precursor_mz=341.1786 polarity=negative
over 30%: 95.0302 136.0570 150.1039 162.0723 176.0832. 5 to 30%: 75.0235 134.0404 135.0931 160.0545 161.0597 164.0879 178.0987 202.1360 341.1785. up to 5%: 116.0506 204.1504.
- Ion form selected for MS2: [M-H]-
- Which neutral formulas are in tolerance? C19H23FN4O (+0.8 ppm), C19H31FS2 (+2.2 ppm), C11H27FN6O3S (+2.7 ppm), C14H32ClN2O3P (+5.8 ppm), C21H26O4 (+8.1 ppm); 43 CHNOPSFCl formulas within 10 ppm
- Suggest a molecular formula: C19H23FN4O
- Precursor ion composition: C19H22FN4O-
- Main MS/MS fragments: 176.0832 C9H10N3O-; 164.0879 C10H11FN-; 162.0723 C10H9FN-; 161.0597 C8H7N3O-; 150.1039 C8H12N3-; 136.0570 C8H7FN-; 135.0931 C8H11N2-; 95.0302 C6H4F-
- Top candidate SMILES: CC(C)(C)c1ncc(NC(=O)N2CCCC2c2cccc(F)c2)cn1
- Chemical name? N-(2-tert-butylpyrimidin-5-yl)-2-(3-fluorophenyl)pyrrolidine-1-carboxamide
- Instrument: Bruker timsTOF Pro 2
- Which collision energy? 40 eV
- Collision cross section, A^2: 193.6
